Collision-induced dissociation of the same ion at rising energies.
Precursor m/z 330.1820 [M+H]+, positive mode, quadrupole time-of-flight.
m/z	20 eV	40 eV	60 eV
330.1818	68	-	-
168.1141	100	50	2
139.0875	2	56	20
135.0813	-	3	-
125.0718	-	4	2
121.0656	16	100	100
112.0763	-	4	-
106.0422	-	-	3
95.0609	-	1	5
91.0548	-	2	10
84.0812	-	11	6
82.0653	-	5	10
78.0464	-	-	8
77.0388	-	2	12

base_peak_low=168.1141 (C8H14N3O+); base_peak_high=121.0656 (C8H9O+)
What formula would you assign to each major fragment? 168.1141 C8H14N3O+, 139.0875 C7H11N2O+, 121.0656 C8H9O+, 91.0548 C7H7+, 84.0812 C5H10N+, 77.0388 C6H5+. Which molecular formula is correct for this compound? C18H23N3O3. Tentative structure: C(Cc1ccc(OC)cc1)C(=O)N1CCCC(c2nc(C)no2)C1.
